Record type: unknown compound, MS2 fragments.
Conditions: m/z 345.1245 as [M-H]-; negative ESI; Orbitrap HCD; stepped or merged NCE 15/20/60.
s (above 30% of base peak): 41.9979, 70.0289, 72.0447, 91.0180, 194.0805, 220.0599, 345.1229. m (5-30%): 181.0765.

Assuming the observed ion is [M-H]-, M is 345.1245 + 1.0073 = 346.1318 Da.
Accurate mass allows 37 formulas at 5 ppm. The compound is C18H19FN2O4 (-3.2 ppm, 10 rings plus double bonds).
With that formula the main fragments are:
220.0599 C11H10NO4-, loss of C7H8FN
194.0805 C10H12NO3-, loss of C8H6FNO
72.0447 C3H6NO-, loss of C15H12FNO3
70.0289 C3H4NO-, loss of C15H14FNO3
41.9979 CNO-, loss of C17H18FNO3; cyanate
What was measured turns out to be CC(O)(CNC(=O)NCc1ccc(F)cc1)c1ccc2c(c1)OCO2, i.e. C18H19FN2O4.
